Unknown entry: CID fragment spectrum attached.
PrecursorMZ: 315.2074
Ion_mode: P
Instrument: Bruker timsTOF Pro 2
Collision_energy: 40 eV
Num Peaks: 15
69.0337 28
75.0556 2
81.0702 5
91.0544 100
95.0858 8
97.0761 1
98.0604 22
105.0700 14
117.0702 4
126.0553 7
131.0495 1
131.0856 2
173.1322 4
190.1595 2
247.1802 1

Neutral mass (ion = [M+H]+): 315.2074 - 1.0073 = 314.2001 Da.
How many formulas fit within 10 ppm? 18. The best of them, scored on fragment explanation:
C16H27FN2O3 -1.4 ppm, 94%
C19H26N2O2 +2.2 ppm, 100%
C12H23FN8O +7.1 ppm, 96%
C16H30N2O2S -8.5 ppm, 94%
Most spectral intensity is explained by C19H26N2O2; it sits at +2.2 ppm with RDBE 8.
Observed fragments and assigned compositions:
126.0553 C6H8NO2+, loss of C13H19N
105.0700 C8H9+, loss of C11H18N2O2
98.0604 C5H8NO+, loss of C14H19NO
95.0858 C7H11+, loss of C12H16N2O2
91.0544 C7H7+, loss of C12H20N2O2; benzyl/tropylium
81.0702 C6H9+, loss of C13H18N2O2
69.0337 C4H5O+, loss of C15H22N2O
Product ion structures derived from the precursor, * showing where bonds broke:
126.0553 *C(=O)CNC(=O)C1CC1
105.0700 *C(*)Cc1ccccc1
98.0604 *CNC(=O)C1CC1
95.0858 *CC1CCCCC1*
Conclusion: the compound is O=C(CNC(=O)C1CC1)NC1CCCCC1Cc1ccccc1, formula C19H26N2O2.
